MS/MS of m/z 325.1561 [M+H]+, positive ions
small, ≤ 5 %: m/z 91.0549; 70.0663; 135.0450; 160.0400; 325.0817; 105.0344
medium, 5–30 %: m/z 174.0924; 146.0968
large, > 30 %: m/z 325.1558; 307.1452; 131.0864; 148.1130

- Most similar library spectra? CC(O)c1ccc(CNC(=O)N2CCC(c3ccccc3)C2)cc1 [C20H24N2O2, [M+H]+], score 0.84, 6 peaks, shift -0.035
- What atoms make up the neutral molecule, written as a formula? C19H20N2O3
- Precursor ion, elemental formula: C19H21N2O3+
- Interpreted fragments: 307.1452 C19H19N2O2+, 174.0924 C11H12NO+, 148.1130 C10H14N+, 146.0968 C10H12N+, 135.0450 C8H7O2+, 131.0864 C10H11+, 91.0549 C7H7+, 70.0663 C4H8N+
- Deduced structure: c1ccccc1C1CC1CNC(=O)NCc1cccc(C(=O)O)c1
- MS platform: Bruker timsTOF Pro 2
- Collision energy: 20 eV
